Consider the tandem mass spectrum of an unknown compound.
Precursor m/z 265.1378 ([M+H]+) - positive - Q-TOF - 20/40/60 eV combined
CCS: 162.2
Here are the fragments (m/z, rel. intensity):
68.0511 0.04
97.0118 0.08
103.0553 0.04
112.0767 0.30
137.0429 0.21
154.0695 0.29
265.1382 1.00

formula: C14H20N2OS
name: 2-[(3S)-pyrrolidin-3-yl]-1-[2-(thiophen-3-yl)pyrrolidin-1-yl]ethan-1-one
smiles: O=C(CC1CCNC1)N1CCCC1c1ccsc1
